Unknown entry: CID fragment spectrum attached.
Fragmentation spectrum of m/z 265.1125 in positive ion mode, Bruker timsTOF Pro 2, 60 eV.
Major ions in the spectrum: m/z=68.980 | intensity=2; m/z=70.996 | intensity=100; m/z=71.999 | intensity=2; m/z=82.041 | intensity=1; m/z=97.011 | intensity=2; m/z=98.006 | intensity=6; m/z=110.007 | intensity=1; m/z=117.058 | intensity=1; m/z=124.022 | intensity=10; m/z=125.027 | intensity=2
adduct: [M+H]+
formula: C12H16N4OS
groups: methoxy, thiazole
smiles: COC(C)c1nc(Cn2cc(C3CC3)nn2)cs1
